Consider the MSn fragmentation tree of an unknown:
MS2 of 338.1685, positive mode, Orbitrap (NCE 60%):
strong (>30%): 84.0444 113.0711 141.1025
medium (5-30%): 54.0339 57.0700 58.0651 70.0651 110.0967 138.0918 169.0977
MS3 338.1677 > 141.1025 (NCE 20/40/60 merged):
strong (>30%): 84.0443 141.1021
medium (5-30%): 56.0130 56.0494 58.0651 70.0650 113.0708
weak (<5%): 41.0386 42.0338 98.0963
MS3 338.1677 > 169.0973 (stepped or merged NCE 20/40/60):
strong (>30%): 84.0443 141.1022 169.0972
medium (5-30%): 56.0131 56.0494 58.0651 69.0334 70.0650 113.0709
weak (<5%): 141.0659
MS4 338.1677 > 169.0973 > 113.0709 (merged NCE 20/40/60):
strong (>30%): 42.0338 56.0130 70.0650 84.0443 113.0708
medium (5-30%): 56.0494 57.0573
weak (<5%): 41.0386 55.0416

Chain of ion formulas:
C17H22F2N3O2+ -(C10H9F2NO)-> C7H13N2O+
C17H22F2N3O2+ -(C9H9F2N)-> C8H13N2O2+ -(C3H4O)-> C5H9N2O+
Question: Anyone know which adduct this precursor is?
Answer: [M+H]+
Question: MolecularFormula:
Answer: C17H21F2N3O2
Question: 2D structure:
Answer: CC1(C)NC(=O)N(CCCN2CCCc3cc(F)cc(F)c32)C1=O
